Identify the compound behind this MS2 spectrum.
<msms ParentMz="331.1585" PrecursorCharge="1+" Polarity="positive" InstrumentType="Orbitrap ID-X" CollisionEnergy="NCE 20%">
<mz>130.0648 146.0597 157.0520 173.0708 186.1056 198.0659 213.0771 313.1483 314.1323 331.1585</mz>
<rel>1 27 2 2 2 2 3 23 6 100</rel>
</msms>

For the [M+H]+ case the neutral comes to 331.1585 - 1.0073 = 330.1512 Da.
24 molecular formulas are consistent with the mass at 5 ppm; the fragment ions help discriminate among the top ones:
C17H22N4OS -0.6 ppm, 100%
C15H24FN2O3P +1.1 ppm, 88%
C9H26N6O3S2 +1.3 ppm, 48%
Note: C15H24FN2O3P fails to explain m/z 213.0771, but C17H22N4OS accounts for it as C11H9N4O+.
Assigned: C17H22N4OS; ppm error -0.6; rings + double bonds 9.
So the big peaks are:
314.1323 C17H20N3OS+, loss of ammonia (H3N)
313.1483 C17H21N4S+, loss of water (H2O)
The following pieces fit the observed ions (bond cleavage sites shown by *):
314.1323 *c1ccccc1-c1nnc(SCCCCCC)nc1OC(*)C
313.1483 *c1nc(SCCCCCC)nnc1-c1ccccc1NC(*)C
Correct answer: CCCCCCSc1nnc2c(n1)OC(C)Nc1ccccc1-2 with formula C17H22N4OS
